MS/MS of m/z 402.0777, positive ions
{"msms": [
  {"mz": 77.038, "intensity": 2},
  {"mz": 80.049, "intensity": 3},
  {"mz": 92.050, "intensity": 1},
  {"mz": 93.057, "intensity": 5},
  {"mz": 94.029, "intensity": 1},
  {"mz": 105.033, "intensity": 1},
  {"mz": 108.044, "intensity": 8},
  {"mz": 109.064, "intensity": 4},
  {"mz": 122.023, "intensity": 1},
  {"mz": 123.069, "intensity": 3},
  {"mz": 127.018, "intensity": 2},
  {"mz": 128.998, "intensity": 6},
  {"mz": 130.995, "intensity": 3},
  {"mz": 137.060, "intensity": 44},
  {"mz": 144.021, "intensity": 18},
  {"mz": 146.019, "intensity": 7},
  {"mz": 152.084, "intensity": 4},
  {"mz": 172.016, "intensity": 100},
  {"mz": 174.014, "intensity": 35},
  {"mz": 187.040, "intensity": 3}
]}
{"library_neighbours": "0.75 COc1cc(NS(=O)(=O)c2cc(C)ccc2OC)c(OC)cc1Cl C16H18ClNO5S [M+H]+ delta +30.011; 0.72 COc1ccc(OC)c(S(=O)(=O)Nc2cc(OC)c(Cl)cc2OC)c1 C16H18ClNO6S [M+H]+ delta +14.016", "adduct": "[M+H]+", "formula": "C17H20ClNO6S", "fragments": "172.016 C7H7ClNO2+; 144.021 C6H7ClNO+; 137.060 C8H9O2+; 109.064 C7H9O+", "groups": "methoxy, aniline nitrogen, sulfonamide, benzene ring, aryl chloride", "smiles": "c1(OC)cc(C)c(OC)cc1S(=O)(=O)Nc1cc(OC)c(Cl)cc1OC", "instrument": "Bruker timsTOF Pro 2", "collision_energy": "60 eV", "ccs": "186.8"}
